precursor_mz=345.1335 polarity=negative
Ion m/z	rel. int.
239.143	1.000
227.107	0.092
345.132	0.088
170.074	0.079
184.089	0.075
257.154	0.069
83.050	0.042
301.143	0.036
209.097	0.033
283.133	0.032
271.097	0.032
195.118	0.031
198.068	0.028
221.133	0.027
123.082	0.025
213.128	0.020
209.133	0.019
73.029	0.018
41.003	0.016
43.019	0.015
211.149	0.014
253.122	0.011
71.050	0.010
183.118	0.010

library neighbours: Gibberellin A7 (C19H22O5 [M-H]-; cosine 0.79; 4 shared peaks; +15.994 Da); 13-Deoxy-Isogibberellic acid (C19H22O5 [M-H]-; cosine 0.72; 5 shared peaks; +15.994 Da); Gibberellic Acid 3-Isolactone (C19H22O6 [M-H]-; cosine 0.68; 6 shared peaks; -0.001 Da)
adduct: [M-H]-
candidate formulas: C19H22O6 (-2.5 ppm), C12H27FN2O4S2 (+3.3 ppm), C13H27ClO8 (+3.8 ppm); 34 CHNOPSFCl formulas within 5 ppm
formula: C19H22O6
class: Prenol lipids / Diterpenoids
np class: Terpenoids; Diterpenoids
name: Gibberellin A30
smiles: C=C1CC23CC1C(O)CC2C12C=CC(O)C(C)(C(=O)O1)C2C3C(=O)O
main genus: Prunus
instrument: Orbitrap ID-X
collision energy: 30% (normalized)
